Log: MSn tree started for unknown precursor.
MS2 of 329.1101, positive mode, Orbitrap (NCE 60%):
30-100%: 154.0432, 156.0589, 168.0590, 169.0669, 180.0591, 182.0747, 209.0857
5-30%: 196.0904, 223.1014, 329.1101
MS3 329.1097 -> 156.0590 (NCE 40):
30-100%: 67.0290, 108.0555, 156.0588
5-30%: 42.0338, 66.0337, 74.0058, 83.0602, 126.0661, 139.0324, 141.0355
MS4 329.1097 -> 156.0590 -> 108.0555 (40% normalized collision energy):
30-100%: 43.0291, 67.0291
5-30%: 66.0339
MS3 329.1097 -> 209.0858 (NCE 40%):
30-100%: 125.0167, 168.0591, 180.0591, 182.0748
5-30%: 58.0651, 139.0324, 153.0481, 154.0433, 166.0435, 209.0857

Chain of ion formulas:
C13H21N4O2S2+ -(C7H11NO2S)-> C6H10N3S+ -(CH4S)-> C5H6N3+
C13H21N4O2S2+ -(C4H8O2S)-> C9H13N4S+
Adduct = [M+H]+
Formula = C13H20N4O2S2
Smiles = CSc1nc(C)cc(N2CCN(S(=O)(=O)C3CC3)CC2)n1
